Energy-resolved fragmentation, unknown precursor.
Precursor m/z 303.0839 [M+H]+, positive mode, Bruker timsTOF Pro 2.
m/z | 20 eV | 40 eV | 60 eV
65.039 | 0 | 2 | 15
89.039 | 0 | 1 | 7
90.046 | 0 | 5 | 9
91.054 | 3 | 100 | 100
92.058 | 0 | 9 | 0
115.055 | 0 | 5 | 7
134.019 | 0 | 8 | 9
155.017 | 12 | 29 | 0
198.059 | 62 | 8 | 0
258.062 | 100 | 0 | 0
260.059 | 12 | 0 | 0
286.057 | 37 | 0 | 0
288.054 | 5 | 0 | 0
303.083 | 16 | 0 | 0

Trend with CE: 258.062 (C11H16NO2S2+) dominant early, 91.054 (C7H7+) dominant late.
fragments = 286.057 C12H16NO3S2+, 258.062 C11H16NO2S2+, 198.059 C9H12NO2S+, 155.017 C7H7O2S+, 91.054 C7H7+
formula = C12H18N2O3S2
name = 2-({[3-(dimethylsulfamoyl)phenyl]methyl}sulfanyl)propanamide
smiles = CC(SCc1cccc(S(=O)(=O)N(C)C)c1)C(N)=O
